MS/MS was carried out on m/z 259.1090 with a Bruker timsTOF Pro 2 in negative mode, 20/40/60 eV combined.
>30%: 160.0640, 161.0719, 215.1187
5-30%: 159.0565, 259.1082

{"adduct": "[M-H]-", "formula": "C14H16N2O3", "fragments": "215.1187 C13H15N2O-; 161.0719 C9H9N2O-; 160.0640 C9H8N2O-; 159.0565 C9H7N2O-", "smiles": "C1CN(c2nc3cc(C)cc(C)c3o2)CC1C(=O)O"}
